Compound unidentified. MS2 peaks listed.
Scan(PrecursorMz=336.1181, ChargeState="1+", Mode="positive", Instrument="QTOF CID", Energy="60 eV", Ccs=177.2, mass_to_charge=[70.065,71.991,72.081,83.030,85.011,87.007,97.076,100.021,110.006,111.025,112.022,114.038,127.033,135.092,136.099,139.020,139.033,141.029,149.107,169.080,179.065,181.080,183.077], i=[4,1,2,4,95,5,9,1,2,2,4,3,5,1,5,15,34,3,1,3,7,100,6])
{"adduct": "[M+H]+", "formula": "C16H18FN3O2S", "smiles": "O=C(NCCc1csc(N2CCCC2)n1)c1ccc(O)cc1F"}
